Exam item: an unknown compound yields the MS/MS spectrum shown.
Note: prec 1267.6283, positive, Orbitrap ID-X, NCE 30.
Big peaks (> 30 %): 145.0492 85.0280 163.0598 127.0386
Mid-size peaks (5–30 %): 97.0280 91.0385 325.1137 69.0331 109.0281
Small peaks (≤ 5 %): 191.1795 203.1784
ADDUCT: [M+H]+
NEUTRAL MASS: 1266.6245
FORMULA: C60H98O28
CLASS: Lipids and lipid-like molecules > Prenol lipids
GROUPS: ester; alcohol; glycoside
NAME: Congmunoside X
SMILES: C1=C2C3CC(C)(C)CCC3(C(=O)OC3OC(CO)C(O)C(O)C3O)CCC2(C)C2(C)CCC3C(C)(C)C(OC4OC(CO)C(O)C(OC5OC(CO)C(O)C(OC6OC(CO)C(O)C(O)C6O)C5O)C4OC4OC(CO)C(O)C(O)C4O)CCC3(C)C2C1
